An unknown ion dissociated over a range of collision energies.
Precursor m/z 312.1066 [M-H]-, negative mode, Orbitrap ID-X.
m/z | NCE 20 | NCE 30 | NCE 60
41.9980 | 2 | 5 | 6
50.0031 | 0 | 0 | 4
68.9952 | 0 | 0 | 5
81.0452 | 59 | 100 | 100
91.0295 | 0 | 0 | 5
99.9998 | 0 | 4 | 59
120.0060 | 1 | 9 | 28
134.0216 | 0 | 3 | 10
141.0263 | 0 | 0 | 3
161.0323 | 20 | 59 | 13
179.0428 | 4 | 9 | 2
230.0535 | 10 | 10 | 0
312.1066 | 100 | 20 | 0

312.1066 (C13H13F3N5O-) rules the low-energy spectrum, and 81.0452 (C4H5N2-) rules the high-energy one.
{"fragments": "161.0323 C6H4F3N2-; 81.0452 C4H5N2-", "formula": "C13H14F3N5O", "smiles": "FC(F)(F)c1cc(C(=O)NCCn2ccnc2C)nc(C)n1"}
